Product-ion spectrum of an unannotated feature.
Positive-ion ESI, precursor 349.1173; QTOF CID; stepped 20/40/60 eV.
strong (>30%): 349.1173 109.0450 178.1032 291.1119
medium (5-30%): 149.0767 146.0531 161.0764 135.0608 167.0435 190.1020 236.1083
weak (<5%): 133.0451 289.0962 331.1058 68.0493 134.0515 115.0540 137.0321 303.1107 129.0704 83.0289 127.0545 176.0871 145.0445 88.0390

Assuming [M+H]+, subtracting the adduct gives 349.1173 - 1.0073 = 348.1100 Da for the neutral.
Accurate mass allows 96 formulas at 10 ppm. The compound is C15H16F4N2O3 (+0.9 ppm, 7 rings plus double bonds).
Fragment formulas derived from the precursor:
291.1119 C13H15F4N2O+, loss of C2H2O2
178.1032 C11H13FN+, loss of C4H4F3NO3
167.0435 C5H6F3N2O+, loss of C10H11FO2
161.0764 C11H10F+, loss of C4H7F3N2O3
146.0531 C10H7F+, loss of C5H10F3N2O3
135.0608 C9H8F+, loss of C6H9F3N2O3
109.0450 C7H6F+, loss of C8H11F3N2O3; fluorobenzyl
Fragmentation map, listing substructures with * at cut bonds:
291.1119 *N1CCC(c2ccc(F)cc2)C(NC(=O)C(F)(F)F)C1
178.1032 *C1CN(*)CCC1c1ccc(F)cc1
135.0608 *CCC(*)c1ccc(F)cc1
109.0450 *C(*)c1ccc(F)cc1
Structure: O=C(CO)N1CCC(c2ccc(F)cc2)C(NC(=O)C(F)(F)F)C1 (C15H16F4N2O3).
